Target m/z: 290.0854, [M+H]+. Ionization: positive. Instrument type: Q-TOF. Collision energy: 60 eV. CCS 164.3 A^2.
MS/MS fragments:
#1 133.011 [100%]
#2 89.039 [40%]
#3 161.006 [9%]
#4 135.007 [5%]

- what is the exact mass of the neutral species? 289.0773
- Looking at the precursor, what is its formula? C15H16NO3S+
- Top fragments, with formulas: 161.006 C9H5OS+; 133.011 C8H5S+
- Calculated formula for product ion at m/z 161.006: C9H5OS+
- Which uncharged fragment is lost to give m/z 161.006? C6H11NO2
- Neutral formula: C15H15NO3S
- Unsaturation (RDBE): 9
- Groups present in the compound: ester, amide, methoxy, benzene ring, pyrrolidine, thiophene
- SMILES: COC(=O)C1CCCN1C(=O)c1ccc2sccc2c1
